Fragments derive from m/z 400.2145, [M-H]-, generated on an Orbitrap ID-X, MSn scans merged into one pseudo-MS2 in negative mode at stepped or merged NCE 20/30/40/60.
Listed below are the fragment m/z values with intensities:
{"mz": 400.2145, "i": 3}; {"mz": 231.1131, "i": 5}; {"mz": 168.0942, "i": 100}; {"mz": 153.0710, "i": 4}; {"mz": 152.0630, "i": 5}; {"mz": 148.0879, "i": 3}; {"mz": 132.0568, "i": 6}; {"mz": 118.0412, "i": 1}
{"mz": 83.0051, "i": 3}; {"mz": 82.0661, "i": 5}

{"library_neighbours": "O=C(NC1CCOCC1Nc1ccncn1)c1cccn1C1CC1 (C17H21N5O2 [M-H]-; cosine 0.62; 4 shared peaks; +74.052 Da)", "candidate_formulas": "C16H37ClN3O4P (+1.9 ppm), C21H28FN5O2 (-2.3 ppm), C23H31NO5 (+3.9 ppm), C18H37F2NO2S2 (-4.0 ppm); 32 CHNOPSFCl formulas within 5 ppm", "formula": "C21H28FN5O2", "precursor_ion": "C21H27FN5O2-", "smiles": "COc1cccc(NC(=O)N2CCCC(N(C)c3ncnc(C(C)C)c3F)C2)c1"}
